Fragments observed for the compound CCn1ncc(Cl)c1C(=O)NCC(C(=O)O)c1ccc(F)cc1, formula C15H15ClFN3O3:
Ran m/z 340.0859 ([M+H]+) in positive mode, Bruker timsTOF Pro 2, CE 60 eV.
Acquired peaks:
72.9845 | 11 / 97.0453 | 2 <C6H6F+> / 101.0387 | 10 <C8H5+> / 103.0064 | 3 <C3H4ClN2+> /
118.0654 | 2 <C8H8N+> / 121.0453 | 22 <C8H6F+> / 128.9853 | 100 <C4H2ClN2O+> / 138.0713 | 3 <C8H9FN+> /
157.0167 | 5 <C6H6ClN2O+>
Ion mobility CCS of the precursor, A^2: 256.9
